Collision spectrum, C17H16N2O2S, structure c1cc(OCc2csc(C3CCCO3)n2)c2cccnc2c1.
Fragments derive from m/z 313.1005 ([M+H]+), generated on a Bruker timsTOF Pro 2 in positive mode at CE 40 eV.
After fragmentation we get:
LARGE [above 30% of base peak]:
71.0502 [C4H7O+], 145.0528 [C9H7NO+], 158.0605 [C10H8NO+], 168.0483 [C8H10NOS+], 182.0606, 215.0403, 216.0480, 183.0675
